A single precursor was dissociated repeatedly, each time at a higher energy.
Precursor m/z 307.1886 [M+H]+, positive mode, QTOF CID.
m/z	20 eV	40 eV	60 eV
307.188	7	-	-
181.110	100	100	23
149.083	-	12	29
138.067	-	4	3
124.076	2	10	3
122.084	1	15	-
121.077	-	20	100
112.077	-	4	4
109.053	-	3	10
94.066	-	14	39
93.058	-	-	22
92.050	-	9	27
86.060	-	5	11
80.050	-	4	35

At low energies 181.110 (C8H13N4O+) dominates the spectrum; 121.077 (C7H9N2+) does so at high energies.
fragments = 181.110 C8H13N4O+; 149.083 C7H9N4+; 124.076 C7H10NO+; 122.084 C7H10N2+; 121.077 C7H9N2+; 94.066 C6H8N+; 93.058 C6H7N+; 92.050 C6H6N+
formula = C14H22N6O2
smiles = COC1CN(Cc2nc(C(C)(C)C)no2)CC1c1c[nH]nn1
name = 3-tert-butyl-5-{[(3S,4S)-3-methoxy-4-(1H-1,2,3-triazol-4-yl)pyrrolidin-1-yl]methyl}-1,2,4-oxadiazole
